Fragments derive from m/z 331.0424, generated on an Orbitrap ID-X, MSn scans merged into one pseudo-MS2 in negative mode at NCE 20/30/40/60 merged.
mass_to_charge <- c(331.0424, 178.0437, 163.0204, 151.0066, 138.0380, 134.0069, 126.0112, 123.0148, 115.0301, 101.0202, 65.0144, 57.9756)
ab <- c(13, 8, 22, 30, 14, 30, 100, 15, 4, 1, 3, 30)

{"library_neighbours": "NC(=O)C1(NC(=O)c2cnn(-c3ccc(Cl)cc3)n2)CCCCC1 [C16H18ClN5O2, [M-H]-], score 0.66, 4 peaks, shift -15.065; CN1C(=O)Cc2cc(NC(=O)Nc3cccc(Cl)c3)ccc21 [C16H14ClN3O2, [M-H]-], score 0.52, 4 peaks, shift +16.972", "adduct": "[M-H]-", "candidate_formulas": "C14H13N4O2PS (0.0 ppm), C17H10F2O5 (+0.1 ppm), C15H13ClN4OS (-0.6 ppm), C20H9FO4 (+3.6 ppm), C16H8N6OS (+5.0 ppm); 51 CHNOPSFCl formulas within 5 ppm", "formula": "C15H13ClN4OS", "smiles": "Cn1c(=NNC(=O)Nc2ccc(Cl)cc2)sc2ccccc21"}
